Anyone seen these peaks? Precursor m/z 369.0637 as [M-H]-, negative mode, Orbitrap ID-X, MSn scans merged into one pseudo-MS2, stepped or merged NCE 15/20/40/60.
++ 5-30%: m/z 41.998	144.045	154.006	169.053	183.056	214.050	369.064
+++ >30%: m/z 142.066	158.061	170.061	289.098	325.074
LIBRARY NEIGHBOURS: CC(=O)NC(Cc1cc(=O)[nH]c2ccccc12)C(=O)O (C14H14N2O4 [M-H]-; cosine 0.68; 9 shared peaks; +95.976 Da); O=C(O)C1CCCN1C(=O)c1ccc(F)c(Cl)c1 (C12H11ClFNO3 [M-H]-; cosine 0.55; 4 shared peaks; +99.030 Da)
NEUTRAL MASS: 370.0720
CANDIDATE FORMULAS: C12H12ClFN8O3 (+1.3 ppm), C18H15N2O5P (-2.4 ppm), C19H15ClN2O4 (-2.9 ppm), C14H17F3O6S (+3.2 ppm), C14H12F2N4O6 (-4.1 ppm); 82 CHNOPSFCl formulas within 5 ppm
FORMULA: C19H15ClN2O4
FRAGMENTS: 325.074 C18H14ClN2O2-; 289.098 C18H13N2O2-; 214.050 C12H8NO3-; 170.061 C11H8NO-; 158.061 C10H8NO-; 144.045 C9H6NO-; 142.066 C10H8N-; 41.998 CNO-
GROUPS: carboxylic acid, amide, benzene ring, pyridine, aryl chloride
SMILES: O=C(NC(Cc1cc(=O)[nH]c2ccccc12)C(=O)O)c1ccccc1Cl
